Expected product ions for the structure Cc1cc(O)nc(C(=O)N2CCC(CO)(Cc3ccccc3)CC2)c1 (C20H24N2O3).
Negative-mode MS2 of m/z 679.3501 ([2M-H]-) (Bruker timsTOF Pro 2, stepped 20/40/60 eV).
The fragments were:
108.045 [46][C6H6NO-] 309.162 [106][C19H21N2O2-] 339.171 [999][C20H23N2O3-]
